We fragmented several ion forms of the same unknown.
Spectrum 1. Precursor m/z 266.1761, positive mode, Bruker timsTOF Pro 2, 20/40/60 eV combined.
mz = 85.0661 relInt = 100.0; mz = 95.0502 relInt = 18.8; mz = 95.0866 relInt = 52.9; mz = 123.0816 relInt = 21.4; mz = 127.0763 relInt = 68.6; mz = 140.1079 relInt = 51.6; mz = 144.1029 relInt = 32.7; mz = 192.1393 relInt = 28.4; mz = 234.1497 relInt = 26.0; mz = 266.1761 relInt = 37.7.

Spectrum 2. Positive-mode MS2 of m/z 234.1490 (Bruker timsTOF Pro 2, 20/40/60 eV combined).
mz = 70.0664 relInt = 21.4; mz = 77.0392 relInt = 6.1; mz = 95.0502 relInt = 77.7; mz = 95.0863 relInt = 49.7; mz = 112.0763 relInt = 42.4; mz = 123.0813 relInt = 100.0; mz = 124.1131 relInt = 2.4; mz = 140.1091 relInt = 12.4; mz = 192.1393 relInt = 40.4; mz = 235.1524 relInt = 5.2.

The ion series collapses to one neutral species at 265.1688 from 266.1761 as [M+H]+; 265.1679 from 234.1490 as [M+H-CH3OH]+.
MolecularFormula:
C15H23NO3
Key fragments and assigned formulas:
from the [M+H]+ precursor, 144.1029 C7H14NO2+, 140.1079 C8H14NO+, 127.0763 C7H11O2+, 95.0866 C7H11+, 85.0661 C5H9O+
Molecular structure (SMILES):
COC(=O)CC(NC(=O)CC1=CCCCC1)C1CC1
What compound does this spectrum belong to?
methyl 3-[2-(cyclohex-1-en-1-yl)acetamido]-3-cyclopropylpropanoate
